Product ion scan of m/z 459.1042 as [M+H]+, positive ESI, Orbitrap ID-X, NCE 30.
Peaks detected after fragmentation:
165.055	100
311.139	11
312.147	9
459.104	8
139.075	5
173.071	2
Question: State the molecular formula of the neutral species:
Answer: C22H22N2O5S2
Question: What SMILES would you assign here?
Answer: COc1ccc(C(=O)Nc2ccc3c(c2)N(S(=O)(=O)c2cccs2)CCC3)c(OC)c1
